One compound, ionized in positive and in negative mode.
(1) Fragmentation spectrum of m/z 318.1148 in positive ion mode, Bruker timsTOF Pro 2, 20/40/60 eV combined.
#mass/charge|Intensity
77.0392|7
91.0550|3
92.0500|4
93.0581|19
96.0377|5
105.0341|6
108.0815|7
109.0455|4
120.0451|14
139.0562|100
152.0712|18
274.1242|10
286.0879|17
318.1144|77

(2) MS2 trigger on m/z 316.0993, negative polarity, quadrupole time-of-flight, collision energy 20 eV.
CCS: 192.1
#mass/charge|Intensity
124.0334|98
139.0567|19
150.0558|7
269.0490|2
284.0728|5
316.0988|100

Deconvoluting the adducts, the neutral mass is 317.1075 from 318.1148 as [M+H]+; 317.1066 from 316.0993 as [M-H]-.
FORMULA: C17H16FNO4
FRAGMENTS: from the [M-H]- precursor, 284.0728 C16H11FNO3-; 150.0558 C8H8NO2-; 139.0567 C8H8FO-; 124.0334 C7H5FO-
SMILES: C(=O)(Cc1ccc(OC)c(F)c1)Nc1ccc(C(=O)OC)cc1
